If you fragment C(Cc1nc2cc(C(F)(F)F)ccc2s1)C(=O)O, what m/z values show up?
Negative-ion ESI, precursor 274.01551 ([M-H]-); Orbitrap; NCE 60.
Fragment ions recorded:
tall (>30%):
201.99402; 181.98779; 161.98151
medium (5-30%):
138.01572; 57.97519
